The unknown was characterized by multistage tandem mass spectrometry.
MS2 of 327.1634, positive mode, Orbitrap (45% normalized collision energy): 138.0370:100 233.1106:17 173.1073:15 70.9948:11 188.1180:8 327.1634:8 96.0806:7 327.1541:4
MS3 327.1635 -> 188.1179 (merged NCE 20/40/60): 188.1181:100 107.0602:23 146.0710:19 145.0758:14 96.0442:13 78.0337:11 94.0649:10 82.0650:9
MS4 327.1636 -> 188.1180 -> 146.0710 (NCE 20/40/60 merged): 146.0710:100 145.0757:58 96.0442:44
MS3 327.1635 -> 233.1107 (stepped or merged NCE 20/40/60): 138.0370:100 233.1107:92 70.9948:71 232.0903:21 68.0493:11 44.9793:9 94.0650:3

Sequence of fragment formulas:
C18H23N4S+ -(C7H9NS)-> C11H14N3+ -(C3H6)-> C8H8N3+
C18H23N4S+ -(C5H6N2)-> C13H17N2S+
1. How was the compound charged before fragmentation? [M+H]+
2. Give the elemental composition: C18H22N4S
3. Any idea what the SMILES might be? c1ccc(N2CC3CCN(Cc4csc(C5CC5)n4)C3C2)nc1
4. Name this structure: 2-{1-[(2-cyclopropyl-1,3-thiazol-4-yl)methyl]-octahydropyrrolo[2,3-c]pyrrol-5-yl}pyridine
